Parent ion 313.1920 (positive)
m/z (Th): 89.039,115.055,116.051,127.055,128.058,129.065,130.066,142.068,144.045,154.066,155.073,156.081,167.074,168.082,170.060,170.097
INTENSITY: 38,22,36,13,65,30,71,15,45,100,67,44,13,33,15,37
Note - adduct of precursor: [M+H]+. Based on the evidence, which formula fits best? C19H24N2O2. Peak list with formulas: 156.081 C11H10N+; 155.073 C11H9N+; 154.066 C11H8N+; 144.045 C9H6NO+; 130.066 C9H8N+. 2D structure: O=C(NCCC1CCCO1)c1cc2ccccc2n1CC1CC1. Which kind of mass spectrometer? Bruker timsTOF Pro 2. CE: 60 eV. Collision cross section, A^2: 175.9.
